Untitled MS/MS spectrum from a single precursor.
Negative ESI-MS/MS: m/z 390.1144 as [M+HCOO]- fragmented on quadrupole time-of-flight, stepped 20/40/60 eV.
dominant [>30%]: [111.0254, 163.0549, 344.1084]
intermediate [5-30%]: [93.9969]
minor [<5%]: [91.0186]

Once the [M+HCOO]- adduct is accounted for, M = 390.1144 - 44.9982 = 345.1162 Da.
70 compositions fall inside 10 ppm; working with C14H20FN3O4S (+1.0 ppm; RDBE 6).
How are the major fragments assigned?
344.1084 C14H19FN3O4S-, loss of formic acid from the adduct (CH2O2)
163.0549 C5H11N2O2S-, loss of C10H10FNO4
111.0254 C6H4FO-, loss of C9H17N3O5S
93.9969 CH4NO2S-, loss of C14H17FN2O4
Proposed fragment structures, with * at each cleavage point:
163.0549 *N1CCN(S(C)(=O)=O)CC1
111.0254 *Oc1ccc(F)cc1
93.9969 *N(*)S(C)(=O)=O
Identified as CS(=O)(=O)N1CCN(C(=O)NCCOc2ccc(F)cc2)CC1 (molecular formula C14H20FN3O4S).
